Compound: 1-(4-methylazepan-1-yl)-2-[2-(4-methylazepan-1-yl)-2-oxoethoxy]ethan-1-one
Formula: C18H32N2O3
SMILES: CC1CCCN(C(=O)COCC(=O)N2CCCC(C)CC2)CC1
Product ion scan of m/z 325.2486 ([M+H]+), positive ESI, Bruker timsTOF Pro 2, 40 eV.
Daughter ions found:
83.086		3 (C6H11+)
112.112		49 (C7H14N+)
126.128		26 (C8H16N+)
154.123		14 (C9H16NO+)
184.134		100 (C10H18NO2+)
212.128		2 (C11H18NO3+)
CCS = 185.2
